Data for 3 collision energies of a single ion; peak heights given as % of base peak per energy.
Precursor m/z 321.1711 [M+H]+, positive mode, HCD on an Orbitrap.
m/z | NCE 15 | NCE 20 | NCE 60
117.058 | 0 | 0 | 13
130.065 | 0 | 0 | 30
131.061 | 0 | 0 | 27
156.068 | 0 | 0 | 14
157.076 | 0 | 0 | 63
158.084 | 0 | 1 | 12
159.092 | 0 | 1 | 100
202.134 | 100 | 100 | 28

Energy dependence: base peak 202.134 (C12H16N3+) at low CE -> 159.092 (C10H11N2+) at high CE.
1. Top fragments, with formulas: 202.134 C12H16N3+, 159.092 C10H11N2+, 158.084 C10H10N2+, 157.076 C10H9N2+, 156.068 C10H8N2+, 131.061 C8H7N2+, 130.065 C9H8N+, 117.058 C8H7N+
2. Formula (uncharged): C19H20N4O
3. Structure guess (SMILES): O=C(Nc1ccccc1)N1CCN(c2cccc3[nH]ccc23)CC1
4. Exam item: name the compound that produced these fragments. iGOT1-01
